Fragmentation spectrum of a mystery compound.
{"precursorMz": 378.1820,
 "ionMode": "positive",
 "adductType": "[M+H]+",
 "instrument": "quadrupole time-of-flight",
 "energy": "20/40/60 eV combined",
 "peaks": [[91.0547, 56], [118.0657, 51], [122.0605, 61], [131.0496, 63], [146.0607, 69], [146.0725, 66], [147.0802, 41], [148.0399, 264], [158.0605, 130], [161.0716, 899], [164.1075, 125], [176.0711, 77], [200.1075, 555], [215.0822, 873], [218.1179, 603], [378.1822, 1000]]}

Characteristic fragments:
91.0547 = benzyl/tropylium
Q: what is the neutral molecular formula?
C22H23N3O3
Total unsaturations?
13
In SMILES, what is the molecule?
Cc1cccc2c(=O)n(CCC(=O)Nc3cccc4c3OC(C)(C)C4)cnc12
